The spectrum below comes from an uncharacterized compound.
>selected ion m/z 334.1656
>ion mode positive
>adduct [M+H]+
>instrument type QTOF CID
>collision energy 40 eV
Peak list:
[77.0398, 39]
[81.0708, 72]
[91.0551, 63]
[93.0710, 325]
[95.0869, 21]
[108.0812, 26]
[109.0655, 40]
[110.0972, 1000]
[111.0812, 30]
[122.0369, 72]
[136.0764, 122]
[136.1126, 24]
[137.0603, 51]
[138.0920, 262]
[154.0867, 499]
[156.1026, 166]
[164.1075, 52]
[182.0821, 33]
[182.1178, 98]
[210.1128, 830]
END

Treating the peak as [M+H]+ leaves a neutral of 334.1656 - 1.0073 = 333.1583 Da.
Formula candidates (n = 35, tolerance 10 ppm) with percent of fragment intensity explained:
C15H24FNO6 -1.3 ppm, 99%
C18H23NO5 +2.1 ppm, 98%
C12H24N5O4P +5.2 ppm, 99%
Candidate C18H23NO5 preferred (+2.1 ppm, RDBE 8); candidates such as C15H24FNO6 achieve the same coverage only with more heteroatom kinds.
Peak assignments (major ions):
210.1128 C11H16NO3+, loss of C7H8O2
182.1178 C10H16NO2+, loss of C8H8O3
156.1026 C8H14NO2+, loss of C10H10O3
154.0867 C8H12NO2+, loss of C10H12O3
138.0920 C8H12NO+, loss of C10H12O4
136.0764 C8H10NO+, loss of C10H14O4
110.0972 C7H12N+, loss of C11H12O5
93.0710 C7H9+, loss of C11H15NO5
81.0708 C6H9+, loss of C12H15NO5
Portions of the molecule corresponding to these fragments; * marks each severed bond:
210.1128 *CCC(=O)N1CC2CCCC2(C(=O)O)C1
182.1178 *OCCC(=O)N1CC2CCCC2(*)C1
156.1026 *N1CC2CCCC2(C(=O)O)C1
154.0867 *N1CC2CCCC2(C(=O)O)C1
The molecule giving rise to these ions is COc1ccccc1OCCC(=O)N1CC2CCCC2(C(=O)O)C1 (C18H23NO5).
